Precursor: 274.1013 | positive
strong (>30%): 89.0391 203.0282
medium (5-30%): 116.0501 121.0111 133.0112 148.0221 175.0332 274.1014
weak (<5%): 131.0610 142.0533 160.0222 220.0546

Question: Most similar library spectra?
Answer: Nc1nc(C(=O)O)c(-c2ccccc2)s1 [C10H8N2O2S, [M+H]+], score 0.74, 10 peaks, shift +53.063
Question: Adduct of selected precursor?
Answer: [M+H]+
Question: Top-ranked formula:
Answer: C14H15N3OS
Question: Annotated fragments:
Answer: 203.0282 C10H7N2OS+, 175.0332 C9H7N2S+
Question: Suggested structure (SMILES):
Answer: Nc1nc(C(=O)NCC2CC2)c(-c2ccccc2)s1
Question: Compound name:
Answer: 2-amino-N-(cyclopropylmethyl)-5-phenyl-1,3-thiazole-4-carboxamide
Question: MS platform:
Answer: Bruker timsTOF Pro 2
Question: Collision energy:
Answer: 20/40/60 eV combined
Question: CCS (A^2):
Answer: 160.4
